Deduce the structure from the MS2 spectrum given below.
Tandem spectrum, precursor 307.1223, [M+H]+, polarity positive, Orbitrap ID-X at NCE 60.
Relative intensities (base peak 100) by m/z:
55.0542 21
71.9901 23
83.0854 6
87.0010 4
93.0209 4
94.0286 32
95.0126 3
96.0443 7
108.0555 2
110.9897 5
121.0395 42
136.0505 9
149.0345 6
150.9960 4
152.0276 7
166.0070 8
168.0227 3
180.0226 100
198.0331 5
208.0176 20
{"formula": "C14H18N4O2S", "groups": "amide, thioether, furan", "smiles": "NC(=O)CSc1nnc(-c2ccco2)n1C1CCCCC1"}
